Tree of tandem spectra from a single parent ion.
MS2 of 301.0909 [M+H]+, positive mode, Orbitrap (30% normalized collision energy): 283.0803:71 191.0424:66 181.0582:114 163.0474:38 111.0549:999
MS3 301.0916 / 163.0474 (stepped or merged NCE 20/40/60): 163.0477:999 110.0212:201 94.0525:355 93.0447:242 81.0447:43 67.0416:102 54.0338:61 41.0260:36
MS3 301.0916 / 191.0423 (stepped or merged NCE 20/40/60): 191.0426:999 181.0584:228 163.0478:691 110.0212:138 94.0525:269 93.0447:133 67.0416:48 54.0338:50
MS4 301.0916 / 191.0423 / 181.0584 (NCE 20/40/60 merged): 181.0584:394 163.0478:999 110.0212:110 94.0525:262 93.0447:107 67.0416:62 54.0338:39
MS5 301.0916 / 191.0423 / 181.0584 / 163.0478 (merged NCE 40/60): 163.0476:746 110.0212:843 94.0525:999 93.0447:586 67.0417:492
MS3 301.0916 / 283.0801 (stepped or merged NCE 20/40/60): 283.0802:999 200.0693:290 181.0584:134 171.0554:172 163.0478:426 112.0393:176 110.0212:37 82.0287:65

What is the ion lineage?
C12H12F3N4O2+, minus C6H6N2O2 gives C6H6F3N2+
C12H12F3N4O2+, minus C5H6N2O gives C7H6F3N2O+
C12H12F3N4O2+, minus H2O gives C12H10F3N4O+
- Proposed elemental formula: C12H11F3N4O2
- Putative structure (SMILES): O=C(Cc1ccn(CC(F)(F)F)n1)Nc1ncccc1O
